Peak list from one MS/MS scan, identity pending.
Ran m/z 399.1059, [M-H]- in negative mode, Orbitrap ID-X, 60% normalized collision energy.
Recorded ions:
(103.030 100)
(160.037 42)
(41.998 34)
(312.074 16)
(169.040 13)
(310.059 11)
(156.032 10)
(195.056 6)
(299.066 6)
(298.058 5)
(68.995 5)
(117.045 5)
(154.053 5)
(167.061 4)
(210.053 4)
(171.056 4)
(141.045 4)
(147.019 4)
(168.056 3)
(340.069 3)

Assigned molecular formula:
C20H15F3N4O2
Structural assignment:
CC(=O)C1=C(C)N(c2cccc(C(F)(F)F)c2)C(=O)NC1c1ccc(C#N)nc1
